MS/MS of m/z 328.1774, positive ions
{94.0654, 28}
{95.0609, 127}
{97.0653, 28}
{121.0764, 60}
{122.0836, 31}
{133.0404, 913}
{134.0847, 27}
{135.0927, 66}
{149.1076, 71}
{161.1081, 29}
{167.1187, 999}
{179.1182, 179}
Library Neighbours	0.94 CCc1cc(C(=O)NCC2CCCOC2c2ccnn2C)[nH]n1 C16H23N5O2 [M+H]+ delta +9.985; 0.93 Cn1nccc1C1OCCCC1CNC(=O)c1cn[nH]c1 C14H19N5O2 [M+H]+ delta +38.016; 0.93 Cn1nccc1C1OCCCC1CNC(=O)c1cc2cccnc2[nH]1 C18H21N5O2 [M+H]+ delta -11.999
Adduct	[M+H]+
Neutral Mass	327.1695
Formula	C17H21N5O2
Fragments	179.1182 C10H15N2O+, 167.1187 C9H15N2O+, 149.1076 C9H13N2+, 135.0927 C8H11N2+, 133.0404 C7H5N2O+, 122.0836 C7H10N2+, 121.0764 C7H9N2+, 95.0609 C5H7N2+
Groups	amide, nitrile, pyrazole
Smiles	Cc1[nH]c(C#N)cc1C(=O)NCC1CCCOC1c1ccnn1C
Instrument	Bruker timsTOF Pro 2
Collision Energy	40 eV
Ccs	184.3
